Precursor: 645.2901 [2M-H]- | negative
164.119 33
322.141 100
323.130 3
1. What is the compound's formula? C15H21N3O5
2. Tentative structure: Cc1nc(C2CCN(C(=O)OC3CCOC3)CC2)[nH]c1C(=O)O
3. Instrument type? Bruker timsTOF Pro 2
4. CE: stepped 20/40/60 eV
5. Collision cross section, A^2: 274.3
